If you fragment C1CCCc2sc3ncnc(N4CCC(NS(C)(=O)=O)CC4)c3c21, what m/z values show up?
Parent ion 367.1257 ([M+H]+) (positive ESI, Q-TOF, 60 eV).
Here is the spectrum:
174.0378 22 C10H8NS+
189.0466 24
190.0512 33
202.0445 25 C10H8N3S+
203.0554 16
204.0601 63 C10H10N3S+
205.0725 31
216.0607 23 C11H10N3S+
218.0752 84 C11H12N3S+
232.0909 100 C12H14N3S+
244.0906 17 C13H14N3S+
259.1021 33 C13H15N4S+
Collision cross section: 182.3
